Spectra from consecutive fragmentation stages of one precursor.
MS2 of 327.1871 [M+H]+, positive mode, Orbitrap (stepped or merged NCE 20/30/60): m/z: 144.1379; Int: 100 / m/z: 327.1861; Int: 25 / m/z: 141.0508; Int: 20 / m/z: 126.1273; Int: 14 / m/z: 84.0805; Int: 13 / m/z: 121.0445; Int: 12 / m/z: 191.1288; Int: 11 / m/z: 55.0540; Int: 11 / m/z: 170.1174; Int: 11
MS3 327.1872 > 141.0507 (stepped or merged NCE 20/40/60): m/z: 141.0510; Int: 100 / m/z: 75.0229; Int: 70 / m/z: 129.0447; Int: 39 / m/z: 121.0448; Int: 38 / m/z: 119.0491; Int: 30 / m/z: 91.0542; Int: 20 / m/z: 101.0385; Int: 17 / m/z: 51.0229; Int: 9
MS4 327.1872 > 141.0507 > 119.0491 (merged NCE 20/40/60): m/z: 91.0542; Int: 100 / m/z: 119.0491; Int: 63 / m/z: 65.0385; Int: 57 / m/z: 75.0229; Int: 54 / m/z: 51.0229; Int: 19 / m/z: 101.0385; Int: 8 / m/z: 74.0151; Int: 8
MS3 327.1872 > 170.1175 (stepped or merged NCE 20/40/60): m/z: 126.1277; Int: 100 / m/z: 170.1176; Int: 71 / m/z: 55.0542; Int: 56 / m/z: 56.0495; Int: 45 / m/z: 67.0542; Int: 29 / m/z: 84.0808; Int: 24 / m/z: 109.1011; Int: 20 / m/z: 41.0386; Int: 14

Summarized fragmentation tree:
C17H25F2N2O2+ -(C9H18N2O2)-> C8H7F2+
C17H25F2N2O2+ -(C8H9F2N)-> C9H16NO2+
Composition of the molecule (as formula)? C17H24F2N2O2
Annotation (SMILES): CCC1(CO)CCN(C(=O)NC(C)c2ccc(F)cc2F)CC1
Substance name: N-[(1R)-1-(2,4-difluorophenyl)ethyl]-4-ethyl-4-(hydroxymethyl)piperidine-1-carboxamide
